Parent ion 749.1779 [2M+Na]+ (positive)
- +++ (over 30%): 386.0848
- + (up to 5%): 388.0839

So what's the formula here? C18H18FNO4S. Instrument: Bruker timsTOF Pro 2. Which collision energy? 40 eV. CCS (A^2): 243.5.
